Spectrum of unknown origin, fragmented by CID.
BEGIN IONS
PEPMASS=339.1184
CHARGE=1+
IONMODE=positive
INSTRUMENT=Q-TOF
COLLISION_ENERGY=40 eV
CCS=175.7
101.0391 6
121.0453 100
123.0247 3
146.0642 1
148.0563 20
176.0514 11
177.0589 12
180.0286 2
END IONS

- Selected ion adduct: [M+H]+
- Monoisotopic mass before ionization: 338.1100
- Deduce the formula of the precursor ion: C16H20FN2O3S+
- Exercise: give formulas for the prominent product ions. 176.0514 C10H7FNO+; 148.0563 C9H7FN+
- What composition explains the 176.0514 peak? C10H7FNO+
- Mass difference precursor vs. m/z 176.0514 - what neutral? C6H13NO2S
- Write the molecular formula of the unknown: C16H19FN2O3S
- How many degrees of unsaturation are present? 8
- Groups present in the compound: amide, benzene ring, aryl fluoride
- Top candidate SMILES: S(=O)(Cc1coc(-c2ccc(F)cc2)n1)C(C)C(=O)NCCC
